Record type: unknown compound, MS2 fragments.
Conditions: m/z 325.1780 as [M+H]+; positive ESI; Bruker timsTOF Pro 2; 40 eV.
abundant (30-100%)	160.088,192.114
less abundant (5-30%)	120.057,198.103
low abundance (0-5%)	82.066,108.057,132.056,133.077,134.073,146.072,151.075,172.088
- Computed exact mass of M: 324.1699
- Suggest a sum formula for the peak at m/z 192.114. C10H14N3O+
- Name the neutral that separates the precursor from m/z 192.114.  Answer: C7H7N3
- what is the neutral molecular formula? C17H20N6O
- Total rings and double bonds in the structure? 11
- Which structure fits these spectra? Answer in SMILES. COC1CC(CNc2cc(C)nc(C#N)c2)N(c2ccncn2)C1
- What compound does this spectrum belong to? 4-({[(2R,4R)-4-methoxy-1-(pyrimidin-4-yl)pyrrolidin-2-yl]methyl}amino)-6-methylpyridine-2-carbonitrile
